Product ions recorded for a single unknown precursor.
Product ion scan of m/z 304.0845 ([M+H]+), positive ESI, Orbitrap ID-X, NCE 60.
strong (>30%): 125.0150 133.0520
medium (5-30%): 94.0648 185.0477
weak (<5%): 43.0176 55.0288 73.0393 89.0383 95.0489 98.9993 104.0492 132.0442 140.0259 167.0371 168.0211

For [M+H]+ the neutral molecule weighs 304.0845 - 1.0073 = 303.0772.
Taking C15H14ClN3O2 from the 21 candidates at 5 ppm (-0.8 ppm error, RDBE 10).
Major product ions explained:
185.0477 C8H10ClN2O+, loss of C7H5NO
132.0442 C8H6NO+, loss of C7H9ClN2O
125.0150 C7H6Cl+, loss of C8H9N3O2; chlorobenzyl
94.0648 C6H8N+, loss of C9H7ClN2O2
What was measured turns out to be O=C(Cc1ccccc1Cl)NNC(=O)Nc1ccccc1, i.e. C15H14ClN3O2.
